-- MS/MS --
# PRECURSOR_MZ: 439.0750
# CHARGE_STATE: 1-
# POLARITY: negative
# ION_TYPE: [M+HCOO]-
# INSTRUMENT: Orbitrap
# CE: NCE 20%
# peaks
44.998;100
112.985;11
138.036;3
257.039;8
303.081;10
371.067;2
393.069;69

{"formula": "C19H14F4N2OS", "fragments": "393.069 C19H13F4N2OS-", "neutral_losses": "CH2O2 (formic acid from the adduct) to 393.069", "rdbe": "12", "smiles": "O=C(NCCc1csc(-c2ccc(C(F)(F)F)cc2)n1)c1ccc(F)cc1"}
